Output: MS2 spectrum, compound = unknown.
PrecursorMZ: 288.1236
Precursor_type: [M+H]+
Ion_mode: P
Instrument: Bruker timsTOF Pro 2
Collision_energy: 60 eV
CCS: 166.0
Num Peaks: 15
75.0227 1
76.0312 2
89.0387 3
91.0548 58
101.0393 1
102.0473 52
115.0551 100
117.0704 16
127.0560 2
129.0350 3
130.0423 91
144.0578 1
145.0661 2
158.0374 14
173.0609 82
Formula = C16H17NO4
Smiles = CCc1ccc2occ(C(=O)NC3CC(C)OC3=O)c2c1
